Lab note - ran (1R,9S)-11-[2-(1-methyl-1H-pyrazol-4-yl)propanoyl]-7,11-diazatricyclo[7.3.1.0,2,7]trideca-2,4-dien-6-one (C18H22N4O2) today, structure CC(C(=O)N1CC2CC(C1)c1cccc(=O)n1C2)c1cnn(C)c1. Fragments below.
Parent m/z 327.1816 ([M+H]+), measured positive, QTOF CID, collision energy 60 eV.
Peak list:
strong (>30%): 109.0761 [C6H9N2+]
medium (5-30%): 148.0759 [C9H10NO+] 82.0654 [C5H8N+]
weak (<5%): 83.0611 [C4H7N2+] 146.0594 [C9H8NO+] 160.0764 [C10H10NO+] 80.0502 [C5H6N+] 67.0424 [C4H5N+] 68.0498 [C4H6N+]
